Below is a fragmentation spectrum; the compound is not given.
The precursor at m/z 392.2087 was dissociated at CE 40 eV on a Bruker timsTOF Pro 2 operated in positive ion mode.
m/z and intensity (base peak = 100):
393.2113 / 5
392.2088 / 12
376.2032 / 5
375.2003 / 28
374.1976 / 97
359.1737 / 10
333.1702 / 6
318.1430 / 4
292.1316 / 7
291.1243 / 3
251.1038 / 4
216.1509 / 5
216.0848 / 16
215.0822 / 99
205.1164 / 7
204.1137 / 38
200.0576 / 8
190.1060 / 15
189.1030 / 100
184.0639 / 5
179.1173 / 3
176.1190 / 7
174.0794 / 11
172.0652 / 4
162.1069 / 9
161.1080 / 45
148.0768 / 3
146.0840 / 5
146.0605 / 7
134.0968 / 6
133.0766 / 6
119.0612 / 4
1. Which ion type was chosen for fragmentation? [M+H]+
2. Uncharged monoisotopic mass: 391.2008
3. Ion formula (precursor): C22H26N5O2+
4. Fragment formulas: 374.1976 C22H24N5O+, 215.0822 C12H11N2O2+, 204.1137 C11H14N3O+, 189.1030 C11H13N2O+, 161.1080 C10H13N2+
5. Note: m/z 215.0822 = C12H11N2O2+
6. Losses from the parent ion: H2O (water) to 374.1976
7. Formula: C22H25N5O2
8. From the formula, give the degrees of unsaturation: 13
9. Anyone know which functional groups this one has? amide, methoxy, aniline nitrogen, benzene ring, pyridine, piperidine, pyrazole
10. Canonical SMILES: COc1ccc(-n2nc(C(=O)Nc3ccc(N4CCCCC4)cn3)cc2C)cc1
